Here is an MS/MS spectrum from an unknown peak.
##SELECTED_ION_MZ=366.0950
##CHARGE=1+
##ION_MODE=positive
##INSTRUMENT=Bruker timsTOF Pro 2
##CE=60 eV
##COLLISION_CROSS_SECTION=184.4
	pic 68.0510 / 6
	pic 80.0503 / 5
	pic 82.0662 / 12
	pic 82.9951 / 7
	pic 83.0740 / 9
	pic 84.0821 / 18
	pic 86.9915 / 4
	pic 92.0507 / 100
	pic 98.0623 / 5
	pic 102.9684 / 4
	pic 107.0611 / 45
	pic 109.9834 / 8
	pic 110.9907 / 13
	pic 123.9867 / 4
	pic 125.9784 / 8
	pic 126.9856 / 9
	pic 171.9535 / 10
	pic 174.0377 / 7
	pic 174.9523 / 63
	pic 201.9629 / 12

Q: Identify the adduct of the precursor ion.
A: [M+H]+
Q: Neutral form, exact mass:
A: 365.0868
Q: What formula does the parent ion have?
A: C16H20N3O3S2+
Q: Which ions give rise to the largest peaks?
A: 201.9629 C6H4NO3S2+, 174.9523 C5H3O3S2+, 171.9535 C5H2NO2S2+, 110.9907 C5H3OS+, 107.0611 C6H7N2+, 92.0507 C6H6N+, 84.0821 C5H10N+, 82.0662 C5H8N+
Q: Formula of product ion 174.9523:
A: C5H3O3S2+
Q: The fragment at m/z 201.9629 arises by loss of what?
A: C10H16N2
Q: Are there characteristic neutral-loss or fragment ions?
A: 84.0821 = tetrahydropyridinium (piperidine type)
Q: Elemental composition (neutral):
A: C16H19N3O3S2
Q: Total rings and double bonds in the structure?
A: 9
Q: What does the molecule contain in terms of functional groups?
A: amide; sulfonamide; pyridine; piperidine; thiophene
Q: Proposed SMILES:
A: O=C(NCc1cccnc1)c1sccc1S(=O)(=O)N1CCCCC1
